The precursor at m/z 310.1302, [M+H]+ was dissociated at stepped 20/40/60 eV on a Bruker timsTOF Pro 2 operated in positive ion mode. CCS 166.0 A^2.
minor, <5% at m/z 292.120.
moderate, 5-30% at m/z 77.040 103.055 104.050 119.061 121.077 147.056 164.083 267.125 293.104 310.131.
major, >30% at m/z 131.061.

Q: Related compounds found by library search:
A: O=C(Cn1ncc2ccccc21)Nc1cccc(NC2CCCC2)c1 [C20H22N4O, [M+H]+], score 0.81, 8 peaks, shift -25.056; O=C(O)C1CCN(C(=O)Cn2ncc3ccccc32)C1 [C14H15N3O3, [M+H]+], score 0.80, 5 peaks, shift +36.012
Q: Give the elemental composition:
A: C16H15N5O2
Q: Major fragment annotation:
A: 293.104 C16H13N4O2+; 267.125 C15H15N4O+; 164.083 C8H10N3O+; 147.056 C8H7N2O+; 131.061 C8H7N2+; 121.077 C7H9N2+; 104.050 C7H6N+; 77.040 C6H5+
Q: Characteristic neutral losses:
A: H3N (ammonia) to 293.104, CHNO (isocyanic acid) to 267.125
Q: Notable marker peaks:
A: 77.040 = phenyl
Q: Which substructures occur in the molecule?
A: amide; urea; benzene ring; pyrazole
Q: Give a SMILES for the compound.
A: NC(=O)Nc1cccc(NC(=O)Cn2ncc3ccccc32)c1
